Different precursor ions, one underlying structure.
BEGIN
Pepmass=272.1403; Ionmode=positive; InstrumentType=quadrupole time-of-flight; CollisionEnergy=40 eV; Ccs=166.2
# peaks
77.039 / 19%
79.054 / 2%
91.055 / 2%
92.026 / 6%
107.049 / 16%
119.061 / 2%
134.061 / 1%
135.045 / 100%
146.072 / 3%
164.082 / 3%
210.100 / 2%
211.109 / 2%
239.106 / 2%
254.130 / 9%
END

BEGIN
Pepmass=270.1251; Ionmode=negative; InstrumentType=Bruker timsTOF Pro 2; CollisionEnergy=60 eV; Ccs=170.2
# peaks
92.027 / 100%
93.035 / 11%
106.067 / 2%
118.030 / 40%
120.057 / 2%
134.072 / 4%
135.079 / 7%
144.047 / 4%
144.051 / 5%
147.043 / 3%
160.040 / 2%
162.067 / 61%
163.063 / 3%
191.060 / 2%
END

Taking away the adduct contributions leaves 271.1330 from 272.1403 as [M+H]+; 271.1324 from 270.1251 as [M-H]-.
1. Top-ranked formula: C15H17N3O2
2. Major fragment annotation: from the [M+H]+ precursor, 254.130 C15H16N3O+, 135.045 C8H7O2+, 107.049 C7H7O+, 92.026 C4H2N3+, 77.039 C6H5+
3. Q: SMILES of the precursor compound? COc1ccc(C(=O)Nc2[nH]nc(C3CC3)c2C)cc1
